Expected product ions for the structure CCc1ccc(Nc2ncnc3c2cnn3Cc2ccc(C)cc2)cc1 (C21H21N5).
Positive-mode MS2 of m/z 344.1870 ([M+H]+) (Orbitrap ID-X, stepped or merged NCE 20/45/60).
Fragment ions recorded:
[
344.1865: 100.0
240.1243: 40.0
105.0694: 24.9
225.1008: 2.1
212.0931: 2.1
]
